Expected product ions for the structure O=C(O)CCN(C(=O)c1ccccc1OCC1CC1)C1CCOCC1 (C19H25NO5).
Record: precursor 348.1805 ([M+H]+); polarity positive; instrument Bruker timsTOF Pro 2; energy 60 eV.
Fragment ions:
121.029; 100 <C7H5O2+> | 93.034; 22 <C6H5O+> | 133.029; 5 <C8H5O2+> | 91.055; 5 <C7H7+> | 105.034; 4 <C7H5O+> | 84.045; 2 <C4H6NO+> | 114.091; 2 <C6H12NO+> | 107.050; 2 <C7H7O+>
Collision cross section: 178.8
